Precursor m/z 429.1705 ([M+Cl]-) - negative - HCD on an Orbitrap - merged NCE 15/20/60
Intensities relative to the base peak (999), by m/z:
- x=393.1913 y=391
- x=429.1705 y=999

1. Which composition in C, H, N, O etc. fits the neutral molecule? C22H26N4O3
2. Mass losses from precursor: ClH (hydrogen chloride) to 393.1913
3. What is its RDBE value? 12
4. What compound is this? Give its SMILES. c1ccccc1CC(=O)N1CCCC1C(=O)NCCC(=O)NCc1cccnc1
